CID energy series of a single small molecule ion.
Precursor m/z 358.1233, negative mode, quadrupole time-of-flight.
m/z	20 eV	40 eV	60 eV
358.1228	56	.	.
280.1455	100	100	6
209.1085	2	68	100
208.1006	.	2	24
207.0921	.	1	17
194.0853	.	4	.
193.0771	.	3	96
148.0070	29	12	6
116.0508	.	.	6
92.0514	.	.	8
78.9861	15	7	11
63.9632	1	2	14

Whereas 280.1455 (C17H18N3O-) is the most intense fragment under gentle conditions, 209.1085 (C14H13N2-) prevails under harsh ones.
1. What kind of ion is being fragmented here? [M-H]-
2. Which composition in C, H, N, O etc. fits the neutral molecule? C18H21N3O3S
3. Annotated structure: O=S(C)(=O)N(C)CC(=O)Nc1ccc(N2CCc3ccccc32)cc1
